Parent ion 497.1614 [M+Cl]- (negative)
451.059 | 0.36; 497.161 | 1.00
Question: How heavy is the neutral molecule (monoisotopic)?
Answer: 462.1930
Question: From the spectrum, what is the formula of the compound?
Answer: C25H26F4N2O2
Question: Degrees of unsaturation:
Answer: 12
Question: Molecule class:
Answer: Quinolines and derivatives / Aminoquinolines and derivatives
Question: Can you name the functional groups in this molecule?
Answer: alcohol, aniline nitrogen, benzene ring, pyridine, trifluoromethyl, aryl fluoride
Question: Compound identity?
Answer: Mapracorat
Question: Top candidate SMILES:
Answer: Cc1ccc2c(NCC(O)(CC(C)(C)c3cc(F)cc4c3OCC4)C(F)(F)F)cccc2n1
Question: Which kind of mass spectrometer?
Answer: Orbitrap ID-X
Question: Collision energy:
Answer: NCE 15%
